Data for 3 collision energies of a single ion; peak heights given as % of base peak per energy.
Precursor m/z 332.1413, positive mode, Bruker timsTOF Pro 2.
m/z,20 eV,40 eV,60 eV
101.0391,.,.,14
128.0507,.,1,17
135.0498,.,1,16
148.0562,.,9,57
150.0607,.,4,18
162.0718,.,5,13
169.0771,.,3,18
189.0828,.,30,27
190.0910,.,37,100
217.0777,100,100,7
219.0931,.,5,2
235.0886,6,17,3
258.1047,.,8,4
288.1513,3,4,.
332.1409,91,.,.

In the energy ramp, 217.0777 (C12H10FN2O+) starts as the base peak and 190.0910 (C11H11FN2+) ends as it.
1. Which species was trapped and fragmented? [M+H]+
2. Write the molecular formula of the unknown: C17H18FN3O3
3. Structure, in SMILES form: Cc1cc(C)n(-c2ccc(C(=O)N(CC(=O)O)C3CC3)cc2F)n1
